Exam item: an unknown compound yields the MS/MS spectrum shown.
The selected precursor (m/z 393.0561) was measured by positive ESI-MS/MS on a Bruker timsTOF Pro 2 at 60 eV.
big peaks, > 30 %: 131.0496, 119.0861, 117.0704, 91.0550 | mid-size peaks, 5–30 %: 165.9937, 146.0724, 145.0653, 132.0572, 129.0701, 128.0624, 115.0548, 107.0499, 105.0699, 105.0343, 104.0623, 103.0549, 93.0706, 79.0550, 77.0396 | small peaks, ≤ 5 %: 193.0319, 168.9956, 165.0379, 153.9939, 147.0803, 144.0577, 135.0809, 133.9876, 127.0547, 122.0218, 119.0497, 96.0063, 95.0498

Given [M+H]+, one obtains M = 393.0561 - 1.0073 = 392.0488 Da.
230 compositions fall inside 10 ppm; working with C15H15F3N2O3S2 (+3.1 ppm; RDBE 8).
The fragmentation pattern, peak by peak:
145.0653 C10H9O+, loss of C5H7F3N2O2S2
132.0572 C9H8O+, loss of C6H8F3N2O2S2
131.0496 C9H7O+, loss of C6H9F3N2O2S2
117.0704 C9H9+, loss of C6H7F3N2O3S2
104.0623 C8H8+, loss of C7H8F3N2O3S2
The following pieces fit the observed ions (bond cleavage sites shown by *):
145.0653 *c1cccc2c1OC(C)(C)C2
The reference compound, FC(F)(F)c1csc(CNS(=O)(=O)c2cccc3c2OC(C)(C)C3)n1, has the formula C15H15F3N2O3S2.
